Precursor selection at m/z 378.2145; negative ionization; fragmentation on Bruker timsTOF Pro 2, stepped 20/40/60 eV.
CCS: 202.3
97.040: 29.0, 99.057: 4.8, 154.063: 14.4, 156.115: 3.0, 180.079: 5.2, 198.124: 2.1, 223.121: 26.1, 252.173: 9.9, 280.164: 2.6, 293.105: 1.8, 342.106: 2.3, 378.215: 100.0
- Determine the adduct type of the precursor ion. [M-H]-
- Proposed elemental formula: C18H29N5O4
- PRECURSOR_FORMULA: C18H28N5O4-
- Structural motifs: amide, tertiary amine, piperazine
- Proposed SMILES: Cc1cc(NC(=O)CN2CCN(C(=O)CNC(=O)CCC(C)C)CC2)no1
- Compound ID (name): 4-methyl-N-[2-(4-{[(5-methyl-1,2-oxazol-3-yl)carbamoyl]methyl}piperazin-1-yl)-2-oxoethyl]pentanamide
